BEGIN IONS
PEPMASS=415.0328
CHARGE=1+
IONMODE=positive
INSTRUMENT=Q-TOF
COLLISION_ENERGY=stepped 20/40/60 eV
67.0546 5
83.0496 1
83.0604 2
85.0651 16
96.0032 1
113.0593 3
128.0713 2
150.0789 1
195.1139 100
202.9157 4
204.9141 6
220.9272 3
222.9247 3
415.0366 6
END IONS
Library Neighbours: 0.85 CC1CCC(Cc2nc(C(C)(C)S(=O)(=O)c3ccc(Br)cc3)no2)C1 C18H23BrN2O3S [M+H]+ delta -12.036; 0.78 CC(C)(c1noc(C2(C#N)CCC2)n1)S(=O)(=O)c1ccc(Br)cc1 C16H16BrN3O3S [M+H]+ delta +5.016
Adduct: [M+H]+
Formula: C16H19BrN2O4S
Precursor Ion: C16H20BrN2O4S+
Smiles: CC(C)(c1noc(C2CCOCC2)n1)S(=O)(=O)c1ccc(Br)cc1
